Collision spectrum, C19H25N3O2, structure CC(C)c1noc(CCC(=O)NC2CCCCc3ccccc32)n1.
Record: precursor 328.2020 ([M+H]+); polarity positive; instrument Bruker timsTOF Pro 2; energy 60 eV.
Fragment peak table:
Big peaks [above 30% of base peak]: 91.0548 105.0705 115.0549 117.0706 130.0781 145.1020
Mid-size peaks [5-30%]: 103.0551 116.0622 128.0628 129.0704 143.0860
